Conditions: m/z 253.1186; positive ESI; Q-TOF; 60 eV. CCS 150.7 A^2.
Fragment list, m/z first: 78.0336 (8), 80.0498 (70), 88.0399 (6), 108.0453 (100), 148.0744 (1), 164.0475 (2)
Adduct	[M+H]+
Formula	C12H16N2O4
Smiles	Cn1cccc1C(=O)N1CCOC(CC(=O)O)C1
